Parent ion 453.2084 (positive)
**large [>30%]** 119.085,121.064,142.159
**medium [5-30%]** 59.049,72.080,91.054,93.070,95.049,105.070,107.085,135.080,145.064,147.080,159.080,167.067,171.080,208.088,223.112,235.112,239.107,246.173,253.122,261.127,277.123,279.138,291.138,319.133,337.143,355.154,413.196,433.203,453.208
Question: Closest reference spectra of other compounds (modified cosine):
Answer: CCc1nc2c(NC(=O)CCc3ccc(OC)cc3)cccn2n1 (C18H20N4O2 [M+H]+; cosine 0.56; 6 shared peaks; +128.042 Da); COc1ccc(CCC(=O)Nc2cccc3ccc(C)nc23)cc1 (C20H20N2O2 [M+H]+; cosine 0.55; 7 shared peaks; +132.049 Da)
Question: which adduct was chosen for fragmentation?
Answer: [M+H]+
Question: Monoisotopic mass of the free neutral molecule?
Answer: 452.2010
Question: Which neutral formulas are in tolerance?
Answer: C24H30F2O6 (+0.2 ppm), C16H34F2N2O8S (+1.6 ppm), C14H31F3N6O5S (-3.9 ppm), C21H38Cl2N2O2S (-4.4 ppm); 99 CHNOPSFCl formulas within 5 ppm
Question: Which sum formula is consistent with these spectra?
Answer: C24H30F2O6
Question: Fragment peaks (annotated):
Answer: 337.143 C21H21O4+, 121.064 C8H9O+, 119.085 C9H11+
Question: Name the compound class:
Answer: Steroids and steroid derivatives / Hydroxysteroids
Question: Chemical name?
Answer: Fluocinolone acetonide
Question: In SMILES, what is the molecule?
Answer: CC1(C)OC2CC3C4CC(F)C5=CC(=O)C=CC5(C)C4(F)C(O)CC3(C)C2(C(=O)CO)O1
Question: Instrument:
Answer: Orbitrap ID-X
Question: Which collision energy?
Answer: stepped or merged NCE 15/20/60
